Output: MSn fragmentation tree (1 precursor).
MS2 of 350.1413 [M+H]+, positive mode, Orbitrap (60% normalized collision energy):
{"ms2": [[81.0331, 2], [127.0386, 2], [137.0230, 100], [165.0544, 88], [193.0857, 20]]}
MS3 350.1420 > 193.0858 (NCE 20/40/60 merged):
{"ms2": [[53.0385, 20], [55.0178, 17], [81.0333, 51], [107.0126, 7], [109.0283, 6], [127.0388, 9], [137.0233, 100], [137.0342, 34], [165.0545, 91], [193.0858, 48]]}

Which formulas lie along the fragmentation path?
C18H24NO4S+ -(C7H11NOS)-> C11H13O3+
Which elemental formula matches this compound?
C18H23NO4S
Top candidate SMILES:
c1(OCC)ccc(C(=O)NCC(OC)c2ccsc2)cc1OCC
